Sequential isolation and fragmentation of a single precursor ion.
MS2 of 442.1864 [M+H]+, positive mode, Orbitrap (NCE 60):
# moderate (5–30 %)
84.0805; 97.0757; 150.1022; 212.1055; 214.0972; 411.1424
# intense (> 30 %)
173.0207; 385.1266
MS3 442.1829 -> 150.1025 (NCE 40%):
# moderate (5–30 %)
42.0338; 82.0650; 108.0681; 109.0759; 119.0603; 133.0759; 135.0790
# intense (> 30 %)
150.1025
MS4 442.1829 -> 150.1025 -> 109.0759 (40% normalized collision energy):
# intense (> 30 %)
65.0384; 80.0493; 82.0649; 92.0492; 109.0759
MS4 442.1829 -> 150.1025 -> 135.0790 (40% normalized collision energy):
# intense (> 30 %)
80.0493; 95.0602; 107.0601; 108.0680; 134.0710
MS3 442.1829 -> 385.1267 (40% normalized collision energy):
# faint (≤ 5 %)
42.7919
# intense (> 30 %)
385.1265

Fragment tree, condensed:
C23H23F3N5O+ -(C15H11F3N2O)-> C8H12N3+ -(C2H3N)-> C6H9N2+
C23H23F3N5O+ -(C15H11F3N2O)-> C8H12N3+ -(CH3)-> C7H9N3+
C23H23F3N5O+ -(C3H7N)-> C20H16F3N4O+
1. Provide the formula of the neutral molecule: C23H22F3N5O
2. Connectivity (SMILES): CN1CCN(c2ccc(-c3cccc(NC(=O)c4ccc(C(F)(F)F)cc4)c3)nn2)CC1
